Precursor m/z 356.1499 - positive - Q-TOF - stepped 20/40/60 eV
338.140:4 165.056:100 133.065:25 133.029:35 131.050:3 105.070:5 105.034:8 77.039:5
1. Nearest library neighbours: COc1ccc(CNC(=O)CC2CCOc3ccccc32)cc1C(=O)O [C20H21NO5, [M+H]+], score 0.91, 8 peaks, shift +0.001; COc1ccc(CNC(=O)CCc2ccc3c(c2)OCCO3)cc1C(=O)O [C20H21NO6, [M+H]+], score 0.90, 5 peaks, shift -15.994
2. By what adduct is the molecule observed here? [M+H]+
3. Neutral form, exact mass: 355.1420
4. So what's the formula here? C20H21NO5
5. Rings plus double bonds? 11
6. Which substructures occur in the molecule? carboxylic acid, amide, methoxy, benzene ring
7. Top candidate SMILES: COc1ccc(CNC(=O)CC2OCCc3ccccc32)cc1C(=O)O
